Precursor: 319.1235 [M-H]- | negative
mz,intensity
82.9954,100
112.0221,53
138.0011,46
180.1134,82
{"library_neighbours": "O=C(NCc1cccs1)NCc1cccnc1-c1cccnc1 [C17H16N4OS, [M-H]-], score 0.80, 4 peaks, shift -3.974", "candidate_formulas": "C15H20N4O2S (+0.2 ppm), C14H24O6S (+4.4 ppm), C8H23ClFN6O2P (+4.7 ppm); 24 CHNOPSFCl formulas within 5 ppm", "formula": "C15H20N4O2S", "fragments": "180.1134 C9H14N3O-, 112.0221 C5H6NS-", "smiles": "C1CCCOC1Cn1cc(NC(=O)NCc2cccs2)cn1", "instrument": "Orbitrap ID-X", "collision_energy": "NCE 30%"}
